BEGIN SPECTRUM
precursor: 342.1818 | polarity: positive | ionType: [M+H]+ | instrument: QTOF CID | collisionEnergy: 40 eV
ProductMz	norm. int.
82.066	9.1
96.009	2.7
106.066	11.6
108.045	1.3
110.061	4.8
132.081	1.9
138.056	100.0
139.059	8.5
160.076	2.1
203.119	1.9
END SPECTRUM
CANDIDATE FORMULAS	C19H23N3O3 (+1.7 ppm), C9H21F2N9O3 (+2.9 ppm), C17H28NO4P (-3.1 ppm), C14H29FNO5P (-6.5 ppm); 40 CHNOPSFCl formulas within 10 ppm
FORMULA	C19H23N3O3
SMILES	CCN(C(=O)c1ncoc1C(C)C)C1CCN(c2ccccc2)C1=O
